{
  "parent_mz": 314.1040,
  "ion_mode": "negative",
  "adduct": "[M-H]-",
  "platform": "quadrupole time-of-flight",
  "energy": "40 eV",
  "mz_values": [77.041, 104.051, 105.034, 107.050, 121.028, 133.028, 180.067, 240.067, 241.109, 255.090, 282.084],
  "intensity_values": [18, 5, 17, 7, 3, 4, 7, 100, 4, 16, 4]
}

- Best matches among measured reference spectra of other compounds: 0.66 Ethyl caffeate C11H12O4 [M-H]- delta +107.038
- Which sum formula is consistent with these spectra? C17H17NO5
- Key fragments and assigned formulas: 240.067 C14H10NO3-, 105.034 C7H5O-, 77.041 C6H5-
- Enter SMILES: COc1cccc(C(=O)NCc2ccc(C(=O)O)cc2)c1OC
